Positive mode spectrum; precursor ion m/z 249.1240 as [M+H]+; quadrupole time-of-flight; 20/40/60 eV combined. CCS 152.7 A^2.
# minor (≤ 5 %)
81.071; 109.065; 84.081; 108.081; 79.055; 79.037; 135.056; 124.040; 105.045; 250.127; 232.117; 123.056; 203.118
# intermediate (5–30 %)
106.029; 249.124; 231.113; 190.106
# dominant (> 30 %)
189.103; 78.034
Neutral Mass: 248.1161
Precursor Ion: C13H17N2O3+
Fragments: 231.113 C13H15N2O2+, 189.103 C11H13N2O+, 109.065 C7H9O+, 108.081 C7H10N+, 106.029 C6H4NO+, 84.081 C5H10N+, 81.071 C6H9+, 78.034 C5H4N+
Formula: C13H16N2O3
Rdbe: 7
Groups: carboxylic acid, amide, pyridine, piperidine
Smiles: O=C(O)CC1CCCCN1C(=O)c1ccccn1
